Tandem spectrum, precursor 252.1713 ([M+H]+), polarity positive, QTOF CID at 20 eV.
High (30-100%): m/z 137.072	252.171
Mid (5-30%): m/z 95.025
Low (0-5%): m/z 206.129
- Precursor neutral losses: C2H6O (ethanol) to 206.129
- Predicted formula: C13H21N3O2
- Structure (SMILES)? CCOC1(C)CN(C(=O)c2ccn(C(C)C)n2)C1
